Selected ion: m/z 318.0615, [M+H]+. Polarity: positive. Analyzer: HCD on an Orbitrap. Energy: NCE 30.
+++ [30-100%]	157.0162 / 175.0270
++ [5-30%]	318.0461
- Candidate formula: C13H11ClF3N3O
- Main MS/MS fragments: 157.0162 C6H6ClN2O+
- Which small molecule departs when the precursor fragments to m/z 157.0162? C7H6F3N
- Detected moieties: amide; benzene ring; pyrazole; trifluoromethyl; aryl chloride
- Give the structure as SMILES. Cc1c(Cl)c(C(=O)Nc2ccc(C(F)(F)F)cc2)nn1C
- Identity: 4-chloro-1,5-dimethyl-N-[4-(trifluoromethyl)phenyl]-1H-pyrazole-3-carboxamide
